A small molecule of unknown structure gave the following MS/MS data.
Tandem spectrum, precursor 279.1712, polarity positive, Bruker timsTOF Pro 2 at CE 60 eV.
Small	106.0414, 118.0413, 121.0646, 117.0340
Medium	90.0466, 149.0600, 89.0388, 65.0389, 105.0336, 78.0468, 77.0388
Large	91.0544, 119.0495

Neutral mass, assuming [M+H]+: 279.1712 - 1.0073 = 278.1639 Da.
Q: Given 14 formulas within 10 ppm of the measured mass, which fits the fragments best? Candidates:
C15H22N2O3 +3.2 ppm, 100%
C13H19FN6 -5.7 ppm, 66%
C9H23N6O2P +6.9 ppm, 17%
C8H19FN8O2 +8.7 ppm, 22%
Peak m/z 149.0600 is consistent with C9H9O2+, a subformula of C15H22N2O3 but not of C13H19FN6.
The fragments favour C15H22N2O3 (+3.2 ppm; RDBE 6).
Assigned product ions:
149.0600 C9H9O2+, loss of C6H14N2O
119.0495 C8H7O+, loss of C7H16N2O2
105.0336 C7H5O+, loss of C8H18N2O2; benzoyl
91.0544 C7H7+, loss of C8H16N2O3; benzyl/tropylium
90.0466 C7H6+, loss of C8H17N2O3
89.0388 C7H5+, loss of C8H18N2O3
78.0468 C6H6+, loss of C9H17N2O3
Assign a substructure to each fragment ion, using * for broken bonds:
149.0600 *Cc1cccc(C(=O)OC)c1
119.0495 *Cc1cccc(C(*)=O)c1
105.0336 *C(=O)c1cccc(*)c1
91.0544 *Cc1cccc(*)c1
Identification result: methyl 3-({ethyl[(ethylcarbamoyl)methyl]amino}methyl)benzoate (C15H22N2O3) with SMILES O(C)C(=O)c1cccc(CN(CC)CC(=O)NCC)c1.
